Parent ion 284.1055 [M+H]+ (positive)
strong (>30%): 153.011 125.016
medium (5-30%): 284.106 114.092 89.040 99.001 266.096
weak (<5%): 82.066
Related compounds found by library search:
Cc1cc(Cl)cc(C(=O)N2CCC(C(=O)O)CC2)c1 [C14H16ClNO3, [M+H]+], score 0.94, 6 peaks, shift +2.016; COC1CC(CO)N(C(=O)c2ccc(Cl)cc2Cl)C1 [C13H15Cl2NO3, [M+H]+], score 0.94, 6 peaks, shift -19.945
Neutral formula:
C14H18ClNO3
Structure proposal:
COC1CC(CO)N(C(=O)c2cccc(Cl)c2C)C1
What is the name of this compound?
[(2S,4S)-1-(3-chloro-2-methylbenzoyl)-4-methoxypyrrolidin-2-yl]methanol
Instrument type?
Bruker timsTOF Pro 2
Energy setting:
stepped 20/40/60 eV
CCS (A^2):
161.6
